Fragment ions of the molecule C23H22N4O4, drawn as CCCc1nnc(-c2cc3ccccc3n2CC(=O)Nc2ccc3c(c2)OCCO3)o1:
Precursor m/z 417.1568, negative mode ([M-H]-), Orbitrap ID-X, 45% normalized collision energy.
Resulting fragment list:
peaks <- data.frame(mz = c(141.0451, 142.0655, 226.0975, 319.0826),
  intensity = c(790, 509, 1000, 609),
  ann = c(NA, "C10H8N-", "C13H12N3O-", "C17H11N4O3-"))
